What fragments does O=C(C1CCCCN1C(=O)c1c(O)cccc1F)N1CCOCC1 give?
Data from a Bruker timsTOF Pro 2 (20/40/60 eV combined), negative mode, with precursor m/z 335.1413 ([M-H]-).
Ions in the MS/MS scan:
Mass  Int.
173.0482  9
175.0441  14
200.0718  15
201.0792  9
202.0675  15
204.0832  44
315.1348  22
335.1414  100
Ion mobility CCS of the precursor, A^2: 174.1
